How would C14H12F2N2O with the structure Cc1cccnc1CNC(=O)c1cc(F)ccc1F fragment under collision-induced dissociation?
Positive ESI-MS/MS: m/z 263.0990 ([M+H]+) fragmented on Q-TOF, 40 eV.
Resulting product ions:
**medium** 77.0397 79.0547 113.0201 [C6H3F2+]
**tall** 106.0655 [C7H8N+] 141.0150 [C7H3F2O+]
